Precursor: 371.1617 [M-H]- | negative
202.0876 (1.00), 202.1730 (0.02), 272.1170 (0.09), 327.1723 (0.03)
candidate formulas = C20H24N2O5 (+1.2 ppm), C10H25FN8O4S (-3.7 ppm), C16H34FO2PS2 (-8.6 ppm); 83 CHNOPSFCl formulas within 10 ppm
formula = C20H24N2O5
fragments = 327.1723 C19H23N2O3-; 272.1170 C15H16N2O3-; 202.0876 C12H12NO2-
neutral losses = CO2 (carbon dioxide) to 327.1723
groups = carboxylic acid, amide, imide, benzene ring, piperidine
smiles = CCCCN1C(=O)c2ccc(C(=O)N3CC(C(=O)O)CCC3C)cc2C1=O
instrument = Bruker timsTOF Pro 2
collision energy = 40 eV
ccs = 201.6
